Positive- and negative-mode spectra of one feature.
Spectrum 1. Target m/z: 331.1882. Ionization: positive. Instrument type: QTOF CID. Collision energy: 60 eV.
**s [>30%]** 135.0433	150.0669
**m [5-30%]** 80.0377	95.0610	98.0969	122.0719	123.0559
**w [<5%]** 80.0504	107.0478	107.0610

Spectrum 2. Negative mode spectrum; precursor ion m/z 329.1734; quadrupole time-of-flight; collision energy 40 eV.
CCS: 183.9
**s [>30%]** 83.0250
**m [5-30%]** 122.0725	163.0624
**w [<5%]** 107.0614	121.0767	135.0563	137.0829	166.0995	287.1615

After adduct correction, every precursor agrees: 330.1809 from 331.1882 as [M+H]+, 330.1807 from 329.1734 as [M-H]-.
{"formula": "C16H22N6O2", "fragments": "from the [M-H]- precursor, 287.1615 C14H19N6O-; 163.0624 C7H7N4O-; 122.0725 C6H8N3-; 107.0614 C6H7N2-; 83.0250 C3H3N2O-", "smiles": "CCc1ncc(NC(=O)N2CCCCCC2c2noc(C)n2)cn1", "name": "N-(2-ethylpyrimidin-5-yl)-2-(5-methyl-1,2,4-oxadiazol-3-yl)azepane-1-carboxamide"}
